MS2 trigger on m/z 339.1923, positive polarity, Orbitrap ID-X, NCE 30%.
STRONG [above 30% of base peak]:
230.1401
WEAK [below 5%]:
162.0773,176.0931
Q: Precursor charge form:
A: [M+H]+
Q: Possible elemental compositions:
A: C10H26N8O3S (+0.5 ppm), C18H22N6O (-1.4 ppm), C15H31O6P (-2.4 ppm), C16H31ClO5 (-2.9 ppm), C15H23FN6O2 (-4.8 ppm); 18 CHNOPSFCl formulas within 5 ppm
Q: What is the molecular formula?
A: C18H22N6O
Q: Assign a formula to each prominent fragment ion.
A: 230.1401 C12H16N5+, 162.0773 C7H8N5+
Q: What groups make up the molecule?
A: pyridine, piperidine, pyrazole, pyrimidine
Q: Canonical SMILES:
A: Cc1cccnc1OCC1CCN(c2ncnc3c2cnn3C)CC1
Q: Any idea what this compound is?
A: 3-methyl-2-[(1-{1-methyl-1H-pyrazolo[3,4-d]pyrimidin-4-yl}piperidin-4-yl)methoxy]pyridine
